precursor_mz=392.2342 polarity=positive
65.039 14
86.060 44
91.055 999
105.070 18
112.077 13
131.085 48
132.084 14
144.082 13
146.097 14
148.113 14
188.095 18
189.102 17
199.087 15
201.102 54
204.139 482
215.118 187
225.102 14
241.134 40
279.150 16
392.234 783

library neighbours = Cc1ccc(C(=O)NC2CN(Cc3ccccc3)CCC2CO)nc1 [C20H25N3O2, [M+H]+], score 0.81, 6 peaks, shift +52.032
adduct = [M+H]+
formula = C24H29N3O2
precursor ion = C24H30N3O2+
groups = tertiary amine, aniline nitrogen, benzene ring, morpholine
smiles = Cc1coc(-c2cc(NC(C)C3CN(Cc4ccccc4)CCO3)ccc2C)n1
instrument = Bruker timsTOF Pro 2
collision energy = stepped 20/40/60 eV
ccs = 194.3
